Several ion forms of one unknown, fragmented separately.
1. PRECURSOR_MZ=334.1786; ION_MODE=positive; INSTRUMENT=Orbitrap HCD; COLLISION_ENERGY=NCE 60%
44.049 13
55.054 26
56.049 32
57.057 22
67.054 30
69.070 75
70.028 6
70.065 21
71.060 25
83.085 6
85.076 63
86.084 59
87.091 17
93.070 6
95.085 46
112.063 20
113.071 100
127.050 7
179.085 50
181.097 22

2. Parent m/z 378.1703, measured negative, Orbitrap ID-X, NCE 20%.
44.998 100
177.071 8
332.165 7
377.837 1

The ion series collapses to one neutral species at 333.1713 from 334.1786 as [M+H]+; 333.1721 from 378.1703 as [M+HCOO]-.
- Elemental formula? C14H27N3O4S
- Fragmentation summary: from the [M+HCOO]- precursor, 332.165 C14H26N3O4S-; 177.071 C6H13N2O2S-
- What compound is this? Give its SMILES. N(C(=O)N1CCN(S(=O)(=O)CC)CC1)C1CCOC(C)(C)C1
